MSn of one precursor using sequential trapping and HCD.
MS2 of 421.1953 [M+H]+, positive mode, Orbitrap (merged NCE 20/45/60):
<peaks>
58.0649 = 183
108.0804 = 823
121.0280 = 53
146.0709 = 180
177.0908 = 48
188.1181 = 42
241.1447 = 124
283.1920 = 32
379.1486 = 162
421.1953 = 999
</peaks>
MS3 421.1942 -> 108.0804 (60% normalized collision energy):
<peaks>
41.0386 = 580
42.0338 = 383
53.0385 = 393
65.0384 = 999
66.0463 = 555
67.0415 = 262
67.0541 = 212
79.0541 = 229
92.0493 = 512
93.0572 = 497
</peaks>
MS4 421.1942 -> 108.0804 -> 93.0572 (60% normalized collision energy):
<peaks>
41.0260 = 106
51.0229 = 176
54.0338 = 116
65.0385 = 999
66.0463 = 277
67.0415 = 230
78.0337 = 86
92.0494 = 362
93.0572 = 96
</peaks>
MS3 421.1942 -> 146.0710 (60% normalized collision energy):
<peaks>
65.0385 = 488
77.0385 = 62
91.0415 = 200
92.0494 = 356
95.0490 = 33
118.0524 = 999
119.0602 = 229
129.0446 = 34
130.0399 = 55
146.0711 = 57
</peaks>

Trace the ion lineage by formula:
C20H24F3N6O+ -(C13H14F3N5O)-> C7H10N+ -(CH3)-> C6H7N+
C20H24F3N6O+ -(C12H16F3N3O)-> C8H8N3+
formula	C20H23F3N6O
smiles	CC(C)n1c(N2CC3CN(Cc4nnc(C(F)(F)F)o4)CC3C2)nc2ccccc21
